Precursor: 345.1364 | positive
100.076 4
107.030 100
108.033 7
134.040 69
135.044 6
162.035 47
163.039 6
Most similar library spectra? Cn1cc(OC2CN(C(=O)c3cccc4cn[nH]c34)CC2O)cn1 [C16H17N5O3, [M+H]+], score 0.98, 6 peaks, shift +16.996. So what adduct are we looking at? [M+H]+. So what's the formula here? C17H17FN4O3. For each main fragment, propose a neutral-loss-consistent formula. 162.035 C9H5FNO+; 134.040 C8H5FN+; 100.076 C5H10NO+. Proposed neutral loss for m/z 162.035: C8H13N3O2. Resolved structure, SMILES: Cc1noc(C2C(C)OCCN2C(=O)c2cc3c(F)cccc3[nH]2)n1. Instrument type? Bruker timsTOF Pro 2. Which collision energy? 60 eV. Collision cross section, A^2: 179.7.
